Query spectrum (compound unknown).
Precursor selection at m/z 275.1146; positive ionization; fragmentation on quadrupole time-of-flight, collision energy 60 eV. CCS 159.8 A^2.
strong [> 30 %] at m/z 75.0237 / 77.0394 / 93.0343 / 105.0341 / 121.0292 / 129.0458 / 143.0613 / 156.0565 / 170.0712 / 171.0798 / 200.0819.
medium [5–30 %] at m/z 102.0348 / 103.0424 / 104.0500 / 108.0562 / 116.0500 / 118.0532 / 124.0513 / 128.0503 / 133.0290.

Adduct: [M+H]+
Neutral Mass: 274.1066
Precursor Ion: C13H15N4O3+
Fragments: 200.0819 C11H10N3O+; 170.0712 C10H8N3+; 156.0565 C9H6N3+; 121.0292 C7H5O2+; 105.0341 C7H5O+; 93.0343 C6H5O+; 77.0394 C6H5+; 75.0237 C6H3+
Diagnostic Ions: 105.0341 = benzoyl, 77.0394 = phenyl
Formula: C13H14N4O3
Rdbe: 9
Groups: amide, benzene ring, pyrazole
Name: 3-(carbamoylmethoxy)-N-(1-methyl-1H-pyrazol-3-yl)benzamide
Smiles: Cn1ccc(NC(=O)c2cccc(OCC(N)=O)c2)n1
